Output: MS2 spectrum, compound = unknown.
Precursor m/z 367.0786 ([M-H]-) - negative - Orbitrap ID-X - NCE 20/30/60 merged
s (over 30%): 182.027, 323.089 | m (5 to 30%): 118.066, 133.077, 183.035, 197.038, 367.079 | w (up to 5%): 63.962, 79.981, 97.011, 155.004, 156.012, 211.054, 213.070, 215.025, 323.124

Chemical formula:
C16H20N2O4S2
2D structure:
C(=O)(O)c1cc(CN(C)C(C)c2ccc(S(N)(=O)=O)cc2)c(C)s1
